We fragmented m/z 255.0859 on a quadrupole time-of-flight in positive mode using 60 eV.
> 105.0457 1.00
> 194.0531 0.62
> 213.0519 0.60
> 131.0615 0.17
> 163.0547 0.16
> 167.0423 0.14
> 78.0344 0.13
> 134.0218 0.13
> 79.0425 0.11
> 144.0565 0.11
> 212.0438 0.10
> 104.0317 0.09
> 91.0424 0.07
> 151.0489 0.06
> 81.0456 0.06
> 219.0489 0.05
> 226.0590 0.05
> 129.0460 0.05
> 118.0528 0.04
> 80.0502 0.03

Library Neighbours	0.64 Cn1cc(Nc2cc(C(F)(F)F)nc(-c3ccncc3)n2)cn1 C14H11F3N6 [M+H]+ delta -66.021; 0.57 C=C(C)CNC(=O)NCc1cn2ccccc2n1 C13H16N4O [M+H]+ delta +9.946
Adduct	[M+H]+
Neutral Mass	254.0779
Formula	C11H9F3N4
Fragments	226.0590 C10H7F3N3+; 219.0489 C10H5F2N4+; 80.0502 C5H6N+; 78.0344 C5H4N+
Smiles	CNc1cc(C(F)(F)F)nc(-c2ccncc2)n1
Name	N-methyl-2-(pyridin-4-yl)-6-(trifluoromethyl)pyrimidin-4-amine
